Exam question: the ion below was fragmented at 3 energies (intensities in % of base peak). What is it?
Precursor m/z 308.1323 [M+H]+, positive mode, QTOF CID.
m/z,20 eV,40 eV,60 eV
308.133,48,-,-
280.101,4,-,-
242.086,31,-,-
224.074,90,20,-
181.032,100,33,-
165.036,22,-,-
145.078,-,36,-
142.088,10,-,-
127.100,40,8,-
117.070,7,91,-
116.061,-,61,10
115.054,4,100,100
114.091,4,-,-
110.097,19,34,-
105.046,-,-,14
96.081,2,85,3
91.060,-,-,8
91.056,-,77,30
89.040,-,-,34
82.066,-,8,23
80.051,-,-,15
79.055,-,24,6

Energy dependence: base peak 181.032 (C9H9O2S+) at low CE -> 115.054 (C9H7+) at high CE.
1. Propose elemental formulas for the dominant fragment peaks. 242.086 C11H16NO3S+, 224.074 C11H14NO2S+, 181.032 C9H9O2S+, 165.036 C9H9OS+, 127.100 C7H13NO+, 117.070 C9H9+, 116.061 C9H8+, 115.054 C9H7+
2. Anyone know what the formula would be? C16H21NO3S
3. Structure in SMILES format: O=S(=O)(c1ccc(C2CC2)cc1)N1CCOCC2(CC2)C1
